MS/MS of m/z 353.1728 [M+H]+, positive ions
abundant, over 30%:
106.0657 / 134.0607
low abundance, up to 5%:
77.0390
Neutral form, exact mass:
352.1648
Formula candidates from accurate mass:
C17H33ClOS2 (-1.7 ppm), C18H20N6O2 (+2.1 ppm), C12H24F4N2O5 (+9.6 ppm); 58 CHNOPSFCl formulas within 10 ppm
Identify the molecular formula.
C18H20N6O2
Q: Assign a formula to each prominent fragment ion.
134.0607 C8H8NO+, 106.0657 C7H8N+, 77.0390 C6H5+
Annotation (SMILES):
COC1CC(c2nnc3cnccn23)N(Cc2ccc(C(N)=O)cc2)C1
Instrument:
Bruker timsTOF Pro 2
Energy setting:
60 eV
CCS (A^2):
174.1
